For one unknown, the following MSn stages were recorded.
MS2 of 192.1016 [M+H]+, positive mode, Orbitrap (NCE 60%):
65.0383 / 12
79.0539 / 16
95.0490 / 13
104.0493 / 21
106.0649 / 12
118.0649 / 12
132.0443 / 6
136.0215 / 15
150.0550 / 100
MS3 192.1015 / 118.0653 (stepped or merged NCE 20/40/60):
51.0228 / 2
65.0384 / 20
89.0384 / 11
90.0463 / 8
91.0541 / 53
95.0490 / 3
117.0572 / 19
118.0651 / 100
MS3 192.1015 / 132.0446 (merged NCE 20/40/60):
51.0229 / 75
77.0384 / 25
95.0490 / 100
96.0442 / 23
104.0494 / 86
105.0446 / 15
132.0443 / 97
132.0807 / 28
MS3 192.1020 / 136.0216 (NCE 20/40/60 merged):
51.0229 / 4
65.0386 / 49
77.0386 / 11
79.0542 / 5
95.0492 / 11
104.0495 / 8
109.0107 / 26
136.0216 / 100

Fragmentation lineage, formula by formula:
C11H14NO2+, minus C3H6O2 gives C8H8N+
C11H14NO2+, minus C3H8O gives C8H6NO+
Formula	C11H13NO2
Smiles	O=C(O)c1cccc(N2CCCC2)c1
